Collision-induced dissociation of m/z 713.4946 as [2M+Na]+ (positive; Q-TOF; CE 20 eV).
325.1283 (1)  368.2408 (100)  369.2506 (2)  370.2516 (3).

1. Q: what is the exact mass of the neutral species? 345.2529
2. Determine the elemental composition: C19H31N5O
